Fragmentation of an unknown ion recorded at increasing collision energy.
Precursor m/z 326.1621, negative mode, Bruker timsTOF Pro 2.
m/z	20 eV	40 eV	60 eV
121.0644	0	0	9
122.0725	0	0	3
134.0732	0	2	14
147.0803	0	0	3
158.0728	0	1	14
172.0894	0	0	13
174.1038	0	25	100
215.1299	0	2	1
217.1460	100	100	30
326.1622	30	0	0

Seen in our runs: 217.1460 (C12H17N4-) tops the low-energy scan, 174.1038 (C10H12N3-) tops the high-energy scan.
1. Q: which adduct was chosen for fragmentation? [M-H]-
2. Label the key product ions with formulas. 217.1460 C12H17N4-; 174.1038 C10H12N3-; 172.0894 C10H10N3-; 158.0728 C9H8N3-; 134.0732 C7H8N3-
3. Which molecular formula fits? C17H21N5O2
4. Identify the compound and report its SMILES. O=C(Cc1ccon1)N1CC(c2nc(C3CC3)n[nH]2)C(C2CC2)C1
